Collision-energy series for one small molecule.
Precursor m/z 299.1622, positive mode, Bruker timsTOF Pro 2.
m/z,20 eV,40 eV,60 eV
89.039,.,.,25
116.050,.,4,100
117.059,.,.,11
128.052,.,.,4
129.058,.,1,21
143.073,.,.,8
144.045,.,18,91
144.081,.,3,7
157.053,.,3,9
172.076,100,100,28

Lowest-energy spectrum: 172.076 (C11H10NO+) on top. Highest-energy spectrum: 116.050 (C8H6N+) on top.
Adduct: [M+H]+
Formula: C15H18N6O
Smiles: CCn1cc(C(=O)Nc2nc(N(C)C)n[nH]2)c2ccccc21
Name: N-[3-(dimethylamino)-1H-1,2,4-triazol-5-yl]-1-ethyl-1H-indole-3-carboxamide
